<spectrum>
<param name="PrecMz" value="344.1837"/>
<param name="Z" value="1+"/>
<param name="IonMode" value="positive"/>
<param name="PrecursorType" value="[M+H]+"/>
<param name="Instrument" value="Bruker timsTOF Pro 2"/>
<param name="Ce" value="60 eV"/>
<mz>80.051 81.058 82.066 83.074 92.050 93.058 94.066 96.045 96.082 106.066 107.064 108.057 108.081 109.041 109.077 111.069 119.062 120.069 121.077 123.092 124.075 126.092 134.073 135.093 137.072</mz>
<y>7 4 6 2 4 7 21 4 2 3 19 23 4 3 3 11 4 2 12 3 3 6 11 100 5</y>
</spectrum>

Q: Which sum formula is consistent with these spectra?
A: C16H21N7O2
Q: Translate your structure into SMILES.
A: C(c1cc(-c2cnn(C)c2)no1)N1CC(OC)C(c2cn(C)nn2)C1
